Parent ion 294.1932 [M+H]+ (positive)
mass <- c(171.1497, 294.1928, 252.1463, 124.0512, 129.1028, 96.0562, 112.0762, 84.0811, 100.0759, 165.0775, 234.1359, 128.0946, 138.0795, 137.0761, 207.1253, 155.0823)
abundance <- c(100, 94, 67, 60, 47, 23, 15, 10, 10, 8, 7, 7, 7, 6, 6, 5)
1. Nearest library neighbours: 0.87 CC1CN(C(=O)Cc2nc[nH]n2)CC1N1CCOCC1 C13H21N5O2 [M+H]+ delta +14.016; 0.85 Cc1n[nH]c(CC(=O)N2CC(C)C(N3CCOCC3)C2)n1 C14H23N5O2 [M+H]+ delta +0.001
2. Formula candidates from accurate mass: C14H23N5O2 (+2.6 ppm), C14H31NOS2 (+4.2 ppm), C9H21F2N9 (-9.8 ppm); 9 CHNOPSFCl formulas within 10 ppm
3. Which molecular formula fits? C14H23N5O2
4. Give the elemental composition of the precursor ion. C14H24N5O2+
5. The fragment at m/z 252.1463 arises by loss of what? C3H6
6. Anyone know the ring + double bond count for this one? 6
7. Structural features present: amide; tertiary amine; morpholine; pyrrolidine
8. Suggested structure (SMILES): O=C(Cc1nc(C)n[nH]1)N1CC(N2CCOCC2)CC1C
9. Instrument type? Bruker timsTOF Pro 2
10. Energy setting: stepped 20/40/60 eV
11. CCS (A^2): 165.7
